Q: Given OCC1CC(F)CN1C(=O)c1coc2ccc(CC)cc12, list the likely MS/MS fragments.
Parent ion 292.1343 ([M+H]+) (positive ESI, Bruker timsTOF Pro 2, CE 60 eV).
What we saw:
* 173.061  922
* 158.037  193
* 130.042  999 "C6H7FO2+"
* 127.055  36
* 117.071  255
* 115.055  985 "C6H8FO+"
* 102.047  482 "C5H7FO+"
* 91.055  764 "C4H8FO+"
* 89.039  30 "C7H5+"
* 82.066  37 "C5H8N+"
CCS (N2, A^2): 167.8
